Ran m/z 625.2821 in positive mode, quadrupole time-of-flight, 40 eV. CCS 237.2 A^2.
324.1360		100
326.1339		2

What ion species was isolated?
[2M+Na]+
Neutral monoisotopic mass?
301.1460
Suggest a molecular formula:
C13H23N3O3S
RDBE:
4
